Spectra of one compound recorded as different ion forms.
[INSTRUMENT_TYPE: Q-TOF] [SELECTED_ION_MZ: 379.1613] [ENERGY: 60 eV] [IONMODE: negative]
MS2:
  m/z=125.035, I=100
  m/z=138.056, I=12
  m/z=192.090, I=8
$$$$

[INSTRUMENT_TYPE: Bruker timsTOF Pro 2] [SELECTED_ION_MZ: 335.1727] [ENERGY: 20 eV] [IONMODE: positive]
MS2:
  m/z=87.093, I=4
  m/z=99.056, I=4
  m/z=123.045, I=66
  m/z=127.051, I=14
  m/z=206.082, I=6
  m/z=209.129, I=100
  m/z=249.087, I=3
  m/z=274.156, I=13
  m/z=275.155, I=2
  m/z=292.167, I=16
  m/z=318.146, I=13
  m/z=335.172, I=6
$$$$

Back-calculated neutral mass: 334.1631 from 379.1613 as [M+HCOO]-, 334.1654 from 335.1727 as [M+H]+.
Which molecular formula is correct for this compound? C16H22N4O4
Which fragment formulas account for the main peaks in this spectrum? from the [M+HCOO]- precursor, 138.056 C7H8NO2-; 125.035 C5H5N2O2-
Identify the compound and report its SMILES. Cc1cc(C(=O)N2CCN(C(=O)C3(NC(N)=O)CC3)CC2)c(C)o1
